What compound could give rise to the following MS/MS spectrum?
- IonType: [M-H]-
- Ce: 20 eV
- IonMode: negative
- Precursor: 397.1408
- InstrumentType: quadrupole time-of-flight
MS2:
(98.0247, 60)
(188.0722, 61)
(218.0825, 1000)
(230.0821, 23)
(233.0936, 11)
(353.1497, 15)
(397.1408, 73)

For [M-H]- the neutral molecule weighs 397.1408 + 1.0073 = 398.1481.
Elemental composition C21H22N2O6 (+0.7 ppm, RDBE 12), picked from 141 formulas within 10 ppm.
Consistent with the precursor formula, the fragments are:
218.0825 C12H12NO3-, loss of C9H9NO3
188.0722 C11H10NO2-, loss of C10H11NO4
98.0247 C4H4NO2-, loss of C17H17NO4
Interpreted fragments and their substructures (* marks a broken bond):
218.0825 *C(=O)C1CC(=O)N(c2ccc(OC)cc2)C1
188.0722 *C1CC(=O)N(c2ccc(OC)cc2)C1
The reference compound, COc1ccc(N2CC(C(=O)NCc3ccc(OC)c(C(=O)O)c3)CC2=O)cc1, has the formula C21H22N2O6.
